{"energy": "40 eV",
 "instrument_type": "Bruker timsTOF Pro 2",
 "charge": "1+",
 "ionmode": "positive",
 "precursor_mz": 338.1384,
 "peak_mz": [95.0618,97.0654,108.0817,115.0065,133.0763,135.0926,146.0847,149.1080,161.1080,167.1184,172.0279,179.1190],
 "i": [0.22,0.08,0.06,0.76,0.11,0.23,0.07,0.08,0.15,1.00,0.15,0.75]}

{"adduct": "[M+H]+", "formula": "C15H20ClN5O2", "smiles": "Cn1nccc1C1OCCCC1CNC(=O)Cn1cc(Cl)cn1", "name": "2-(4-chloro-1H-pyrazol-1-yl)-N-{[(2R,3S)-2-(1-methyl-1H-pyrazol-5-yl)oxan-3-yl]methyl}acetamide"}
